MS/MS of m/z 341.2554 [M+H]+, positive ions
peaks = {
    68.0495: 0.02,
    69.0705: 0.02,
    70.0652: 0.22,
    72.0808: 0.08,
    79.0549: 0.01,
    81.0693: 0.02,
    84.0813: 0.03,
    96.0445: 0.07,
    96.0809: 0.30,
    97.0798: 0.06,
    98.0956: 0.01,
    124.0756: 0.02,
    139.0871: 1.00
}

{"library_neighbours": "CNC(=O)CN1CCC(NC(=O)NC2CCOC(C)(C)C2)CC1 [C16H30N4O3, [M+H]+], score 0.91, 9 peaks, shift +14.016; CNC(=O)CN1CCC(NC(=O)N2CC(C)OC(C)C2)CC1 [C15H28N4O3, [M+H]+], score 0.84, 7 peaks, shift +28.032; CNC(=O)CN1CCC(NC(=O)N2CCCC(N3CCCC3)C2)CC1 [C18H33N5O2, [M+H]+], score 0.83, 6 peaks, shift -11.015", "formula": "C17H32N4O3", "precursor_ion": "C17H33N4O3+", "fragments": "139.0871 C7H11N2O+, 96.0809 C6H10N+, 96.0445 C5H6NO+, 84.0813 C5H10N+, 72.0808 C4H10N+, 70.0652 C4H8N+", "diagnostic_ions": "84.0813 = tetrahydropyridinium (piperidine type)", "smiles": "CCCNC(=O)CN1CCC(NC(=O)NC2CCOC(C)C2)CC1", "instrument": "Bruker timsTOF Pro 2", "collision_energy": "60 eV", "ccs": "193.4"}
